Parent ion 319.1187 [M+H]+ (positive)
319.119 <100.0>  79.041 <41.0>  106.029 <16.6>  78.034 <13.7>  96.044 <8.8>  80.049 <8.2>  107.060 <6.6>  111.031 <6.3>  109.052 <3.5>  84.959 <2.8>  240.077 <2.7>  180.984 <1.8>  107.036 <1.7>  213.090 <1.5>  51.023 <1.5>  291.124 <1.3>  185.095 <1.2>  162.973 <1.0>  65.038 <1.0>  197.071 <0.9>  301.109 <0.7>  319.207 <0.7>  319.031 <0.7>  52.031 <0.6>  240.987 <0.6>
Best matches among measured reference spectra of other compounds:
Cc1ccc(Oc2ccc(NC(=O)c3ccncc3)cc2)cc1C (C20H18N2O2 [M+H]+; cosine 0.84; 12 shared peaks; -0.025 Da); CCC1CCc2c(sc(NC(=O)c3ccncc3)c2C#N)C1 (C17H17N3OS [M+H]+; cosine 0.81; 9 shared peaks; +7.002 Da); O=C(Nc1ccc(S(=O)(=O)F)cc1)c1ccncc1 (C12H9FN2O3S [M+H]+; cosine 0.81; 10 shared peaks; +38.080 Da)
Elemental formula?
C18H14N4O2
Which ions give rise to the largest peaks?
106.029 C6H4NO+; 79.041 C5H5N+; 78.034 C5H4N+
Putative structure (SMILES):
O=C(Nc1ccccc1NC(=O)c1ccncc1)c1ccncc1
Substance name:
N,N'-(1,2-Phenylene)diisonicotinamide
MS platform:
Orbitrap ID-X
CE:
stepped or merged NCE 20/60
